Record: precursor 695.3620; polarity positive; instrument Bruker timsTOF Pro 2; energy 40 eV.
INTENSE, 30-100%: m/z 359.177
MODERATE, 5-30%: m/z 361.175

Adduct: [2M+Na]+
Formula: C18H28N2O2S
Precursor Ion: C36H56N4NaO4S2+
